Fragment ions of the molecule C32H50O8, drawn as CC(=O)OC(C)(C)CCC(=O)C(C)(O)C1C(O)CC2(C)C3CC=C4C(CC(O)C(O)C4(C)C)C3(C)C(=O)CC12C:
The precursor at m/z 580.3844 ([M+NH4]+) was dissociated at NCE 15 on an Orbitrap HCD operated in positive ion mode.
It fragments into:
#m/z (Th),height
113.0957,15
167.1066,3
449.3056,3
467.3163,7
485.3265,31
503.3368,100
580.3845,3
